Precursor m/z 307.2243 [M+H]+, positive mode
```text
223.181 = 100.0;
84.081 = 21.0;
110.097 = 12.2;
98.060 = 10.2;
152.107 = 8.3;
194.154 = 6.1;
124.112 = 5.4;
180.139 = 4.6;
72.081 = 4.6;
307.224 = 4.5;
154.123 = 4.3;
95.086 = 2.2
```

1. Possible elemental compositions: C15H26N6O (+0.7 ppm), C17H32F2S (-7.4 ppm), C15H31FN2OS (+9.5 ppm); 12 CHNOPSFCl formulas within 10 ppm
2. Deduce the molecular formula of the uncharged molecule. C15H26N6O
3. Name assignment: 2-{1-[(1-methyl-1H-1,2,3,4-tetrazol-5-yl)methyl]azepan-4-yl}-1-(pyrrolidin-1-yl)ethan-1-one
4. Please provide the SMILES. Cn1nnnc1CN1CCCC(CC(=O)N2CCCC2)CC1
5. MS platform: Bruker timsTOF Pro 2
6. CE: stepped 20/40/60 eV
7. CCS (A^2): 174.5
